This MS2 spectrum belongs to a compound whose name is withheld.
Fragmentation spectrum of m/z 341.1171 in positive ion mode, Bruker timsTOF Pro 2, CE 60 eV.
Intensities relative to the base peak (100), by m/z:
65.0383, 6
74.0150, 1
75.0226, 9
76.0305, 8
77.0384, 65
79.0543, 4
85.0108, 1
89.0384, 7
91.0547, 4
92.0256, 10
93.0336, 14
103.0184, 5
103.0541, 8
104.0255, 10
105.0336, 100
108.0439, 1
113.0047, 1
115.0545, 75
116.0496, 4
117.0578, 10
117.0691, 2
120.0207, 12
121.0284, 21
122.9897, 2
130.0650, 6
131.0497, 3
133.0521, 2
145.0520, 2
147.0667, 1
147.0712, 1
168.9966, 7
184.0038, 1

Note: [M+H]+ assumed; M = 341.1171 - 1.0073 = 340.1098 Da.
Candidates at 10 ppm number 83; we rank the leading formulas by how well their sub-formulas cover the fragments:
C13H14F2N6O3 +0.8 ppm, 99%
C14H18FN4O3P -0.7 ppm, 98%
C15H18ClFN4O2 -1.2 ppm, 98%
C15H20N2O5S +1.6 ppm, 97%
Same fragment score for C15H20N2O5S and C13H14F2N6O3; reported formula C15H20N2O5S (error +1.6 ppm, RDBE 7).
Identify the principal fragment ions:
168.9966 C7H5O3S+, loss of C8H16N2O2
117.0578 C8H7N+, loss of C7H14NO5S
105.0336 C7H5O+, loss of C8H16N2O4S; benzoyl
104.0255 C7H4O+, loss of C8H17N2O4S
89.0384 C7H5+, loss of C8H16N2O5S
77.0384 C6H5+, loss of C9H16N2O5S; phenyl
76.0305 C6H4+, loss of C9H17N2O5S
75.0226 C6H3+, loss of C9H18N2O5S
65.0383 C5H5+, loss of C10H16N2O5S
Annotated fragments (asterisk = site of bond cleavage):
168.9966 *C(=O)c1cccc(S(*)(=O)=O)c1
105.0336 *C(=O)c1cccc(*)c1
104.0255 *C(=O)c1cccc(*)c1
77.0384 *c1cccc(*)c1
Solution: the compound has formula C15H20N2O5S and SMILES C1(CNC(=O)c2cccc(S(=O)(=O)NCC=C)c2)OCCCO1.
